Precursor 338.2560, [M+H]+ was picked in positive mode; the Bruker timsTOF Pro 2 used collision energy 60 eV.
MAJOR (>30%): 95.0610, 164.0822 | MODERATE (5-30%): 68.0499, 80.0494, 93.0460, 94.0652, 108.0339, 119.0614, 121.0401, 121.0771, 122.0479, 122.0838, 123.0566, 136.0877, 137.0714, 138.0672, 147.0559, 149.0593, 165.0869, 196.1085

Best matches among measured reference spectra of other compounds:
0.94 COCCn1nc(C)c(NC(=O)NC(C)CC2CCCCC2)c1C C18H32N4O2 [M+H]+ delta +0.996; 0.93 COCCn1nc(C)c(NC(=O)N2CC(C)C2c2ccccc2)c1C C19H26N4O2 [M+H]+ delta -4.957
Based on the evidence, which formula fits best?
C17H31N5O2
Can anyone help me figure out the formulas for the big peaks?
164.0822 C8H10N3O+, 95.0610 C5H7N2+, 80.0494 C5H6N+
From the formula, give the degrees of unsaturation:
5
What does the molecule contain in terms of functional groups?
methoxy, tertiary amine, urea, piperazine, pyrazole
Structure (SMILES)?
COCCn1nc(C)c(NC(=O)N2CCN(C)CC2C(C)C)c1C
